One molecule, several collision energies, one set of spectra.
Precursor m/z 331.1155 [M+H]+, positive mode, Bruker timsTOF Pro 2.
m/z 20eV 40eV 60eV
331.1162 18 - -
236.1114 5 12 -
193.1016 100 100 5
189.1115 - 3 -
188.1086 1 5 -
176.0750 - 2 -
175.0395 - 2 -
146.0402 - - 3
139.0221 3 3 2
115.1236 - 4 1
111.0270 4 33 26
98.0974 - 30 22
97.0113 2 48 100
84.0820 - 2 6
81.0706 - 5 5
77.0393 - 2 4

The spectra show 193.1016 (C7H17N2O2S+) as the strongest signal at low energy, with 97.0113 (C5H5S+) taking its place at high energy.
Question: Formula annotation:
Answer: C14H22N2O3S2
Question: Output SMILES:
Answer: O=C(CCc1ccsc1)N1CCCCC1CNS(C)(=O)=O
